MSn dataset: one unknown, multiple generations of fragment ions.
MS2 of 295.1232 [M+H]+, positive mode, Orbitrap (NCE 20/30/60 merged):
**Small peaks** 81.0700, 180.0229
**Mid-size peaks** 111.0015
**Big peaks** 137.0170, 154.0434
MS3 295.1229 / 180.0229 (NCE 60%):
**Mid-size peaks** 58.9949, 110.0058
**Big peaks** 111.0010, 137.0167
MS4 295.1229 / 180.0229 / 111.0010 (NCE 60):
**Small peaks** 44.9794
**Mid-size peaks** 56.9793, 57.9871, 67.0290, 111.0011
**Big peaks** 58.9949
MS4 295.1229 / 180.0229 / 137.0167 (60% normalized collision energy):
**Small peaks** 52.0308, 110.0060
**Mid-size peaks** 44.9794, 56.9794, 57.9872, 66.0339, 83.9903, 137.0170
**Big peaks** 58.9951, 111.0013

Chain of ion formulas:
C13H19N4O2S+, minus C6H13NO gives C7H6N3OS+, minus CHNO gives C6H5N2S+
FORMULA: C13H18N4O2S
SMILES: c1cn2cc(CNC(=O)NC3CCC(O)CC3)nc2s1
